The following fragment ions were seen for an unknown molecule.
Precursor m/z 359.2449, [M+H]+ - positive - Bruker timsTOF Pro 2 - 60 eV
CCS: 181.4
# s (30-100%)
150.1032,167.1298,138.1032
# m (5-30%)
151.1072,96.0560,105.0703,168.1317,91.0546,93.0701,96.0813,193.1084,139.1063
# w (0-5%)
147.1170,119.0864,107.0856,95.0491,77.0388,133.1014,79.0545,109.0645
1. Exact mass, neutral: 358.2369
2. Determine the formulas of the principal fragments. 167.1298 C8H15N4+, 150.1032 C8H12N3+, 138.1032 C7H12N3+
3. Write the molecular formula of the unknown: C20H30N4O2
4. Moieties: amide; alcohol
5. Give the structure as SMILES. O=C(CC12CC3CC(CC(O)(C3)C1)C2)NCc1nnc2n1CCCCC2
